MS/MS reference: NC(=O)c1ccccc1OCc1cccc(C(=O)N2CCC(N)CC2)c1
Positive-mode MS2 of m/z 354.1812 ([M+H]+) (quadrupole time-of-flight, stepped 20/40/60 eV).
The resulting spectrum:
Product m/z	Abund (%)
80.050	2
82.066	29
91.055	57
119.050	100
134.061	9
136.077	4
162.092	11
200.108	3
211.076	6
217.134	58
234.161	8
237.055	2
254.082	9
337.155	20
354.182	75
CCS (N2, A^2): 178.4
